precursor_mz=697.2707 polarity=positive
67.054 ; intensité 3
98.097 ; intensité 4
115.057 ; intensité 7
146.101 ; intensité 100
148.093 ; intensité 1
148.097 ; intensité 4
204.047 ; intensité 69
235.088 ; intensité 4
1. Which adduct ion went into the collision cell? [2M+H]+
2. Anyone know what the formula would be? C18H21FN2O2S
3. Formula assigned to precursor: C36H43F2N4O4S2+
4. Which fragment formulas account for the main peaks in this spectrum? 235.088 C12H12FN2O2+, 146.101 C7H16NS+, 115.057 C6H11S+, 98.097 C6H12N+
5. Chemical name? 6-fluoro-N,8-dimethyl-N-[2-(methylsulfanyl)cyclopentyl]-4-oxo-1,4-dihydroquinoline-3-carboxamide
6. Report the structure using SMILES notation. CSC1CCCC1N(C)C(=O)c1c[nH]c2c(C)cc(F)cc2c1=O
7. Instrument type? Bruker timsTOF Pro 2
8. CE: 60 eV
9. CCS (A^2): 257.3
